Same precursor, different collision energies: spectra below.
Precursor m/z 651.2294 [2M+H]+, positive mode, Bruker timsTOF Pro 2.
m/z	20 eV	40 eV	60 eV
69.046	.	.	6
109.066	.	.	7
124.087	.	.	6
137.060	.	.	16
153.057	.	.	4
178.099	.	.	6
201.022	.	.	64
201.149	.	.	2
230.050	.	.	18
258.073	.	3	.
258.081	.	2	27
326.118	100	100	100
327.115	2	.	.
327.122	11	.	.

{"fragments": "137.060 C8H9O2+", "formula": "C14H19N3O4S", "smiles": "COc1ccc(OC)c(S(=O)(=O)NCCCn2ccnc2)c1"}
